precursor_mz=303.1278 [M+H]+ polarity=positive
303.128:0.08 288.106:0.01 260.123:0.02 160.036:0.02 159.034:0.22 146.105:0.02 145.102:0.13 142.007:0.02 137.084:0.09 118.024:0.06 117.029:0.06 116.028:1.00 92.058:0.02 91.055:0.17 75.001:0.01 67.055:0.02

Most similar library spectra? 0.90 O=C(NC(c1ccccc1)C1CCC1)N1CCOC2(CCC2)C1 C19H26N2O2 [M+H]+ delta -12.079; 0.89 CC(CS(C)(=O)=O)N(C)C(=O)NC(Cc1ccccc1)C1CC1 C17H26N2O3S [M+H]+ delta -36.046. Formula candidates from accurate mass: C15H18N4OS (+1.3 ppm), C14H20ClFN2O2 (+2.6 ppm), C13H23N2O2PS (-4.2 ppm), C16H19N2O2P (+7.0 ppm), C17H16F2N2O (-8.4 ppm); 40 CHNOPSFCl formulas within 10 ppm. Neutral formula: C15H18N4OS. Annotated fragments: 159.034 C4H7N4OS+, 145.102 C11H13+, 116.028 C3H6N3S+, 91.055 C7H7+. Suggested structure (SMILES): Cc1nnc(NC(=O)NC(Cc2ccccc2)C2CC2)s1. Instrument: Bruker timsTOF Pro 2. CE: 20 eV. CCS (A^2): 167.1.
